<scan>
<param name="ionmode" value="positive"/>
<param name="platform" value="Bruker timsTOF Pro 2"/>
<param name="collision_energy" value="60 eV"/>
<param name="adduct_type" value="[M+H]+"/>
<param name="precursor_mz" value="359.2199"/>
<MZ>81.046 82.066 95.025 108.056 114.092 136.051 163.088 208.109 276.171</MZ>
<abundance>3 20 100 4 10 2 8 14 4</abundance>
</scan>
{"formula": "C18H26N6O2", "smiles": "COC1CC(Cn2ccc(N)n2)N(C(=O)c2ccn(C3CCCC3)n2)C1"}
